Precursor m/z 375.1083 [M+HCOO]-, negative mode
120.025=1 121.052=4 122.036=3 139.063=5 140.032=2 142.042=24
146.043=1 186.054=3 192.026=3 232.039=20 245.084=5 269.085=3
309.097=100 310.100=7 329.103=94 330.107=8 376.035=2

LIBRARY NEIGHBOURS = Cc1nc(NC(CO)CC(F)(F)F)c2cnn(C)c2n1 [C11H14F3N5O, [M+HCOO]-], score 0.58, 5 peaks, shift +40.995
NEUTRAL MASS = 330.1104
CANDIDATE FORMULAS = C14H14F4N4O (-0.8 ppm), C7H11F5N10 (+3.8 ppm), C16H17F3O4 (+6.7 ppm), C14H14N6O4 (+7.4 ppm); 68 CHNOPSFCl formulas within 10 ppm
FORMULA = C14H14F4N4O
PRECURSOR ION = C15H15F4N4O3-
FRAGMENTS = 329.103 C14H13F4N4O-; 309.097 C14H12F3N4O-; 269.085 C14H10FN4O-; 245.084 C12H10FN4O-; 232.039 C10H6F4NO-; 139.063 C5H7N4O-; 121.052 C5H5N4-
SMILES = Cn1cc(NC(=O)NC(CC(F)(F)F)c2ccc(F)cc2)cn1
INSTRUMENT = Bruker timsTOF Pro 2
COLLISION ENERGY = 20 eV
CCS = 249.0
